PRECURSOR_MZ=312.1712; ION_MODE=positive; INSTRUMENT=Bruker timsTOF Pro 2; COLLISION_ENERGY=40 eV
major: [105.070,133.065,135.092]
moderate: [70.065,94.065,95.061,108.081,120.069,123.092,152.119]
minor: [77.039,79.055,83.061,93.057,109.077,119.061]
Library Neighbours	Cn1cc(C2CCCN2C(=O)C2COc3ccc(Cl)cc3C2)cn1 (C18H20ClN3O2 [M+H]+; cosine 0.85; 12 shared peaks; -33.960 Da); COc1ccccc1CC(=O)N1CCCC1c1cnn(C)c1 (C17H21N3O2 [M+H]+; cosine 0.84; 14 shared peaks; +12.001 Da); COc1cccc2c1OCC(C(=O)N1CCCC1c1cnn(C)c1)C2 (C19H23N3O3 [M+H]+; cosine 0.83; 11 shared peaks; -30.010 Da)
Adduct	[M+H]+
Neutral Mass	311.1634
Formula	C18H21N3O2
Groups	amide; benzene ring; pyrrolidine; pyrazole
Smiles	Cn1cc(C2CCCN2C(=O)C2COc3ccccc3C2)cn1
